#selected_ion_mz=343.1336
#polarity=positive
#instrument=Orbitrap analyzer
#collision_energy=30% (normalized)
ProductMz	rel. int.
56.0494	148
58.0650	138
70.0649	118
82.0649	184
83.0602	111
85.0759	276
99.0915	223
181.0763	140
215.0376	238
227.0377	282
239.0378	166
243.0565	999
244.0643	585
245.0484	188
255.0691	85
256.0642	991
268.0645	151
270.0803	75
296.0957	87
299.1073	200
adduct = [M+H]+
formula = C18H19ClN4O
fragments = 299.1073 C16H16ClN4+; 256.0642 C14H11ClN3+; 244.0643 C13H11ClN3+; 227.0377 C13H8ClN2+; 215.0376 C12H8ClN2+; 99.0915 C5H11N2+; 85.0759 C4H9N2+; 82.0649 C5H8N+
class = Dibenzodiazepines
smiles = C[N+]1([O-])CCN(C2=Nc3cc(Cl)ccc3Nc3ccccc32)CC1
name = Clozapine N-oxide
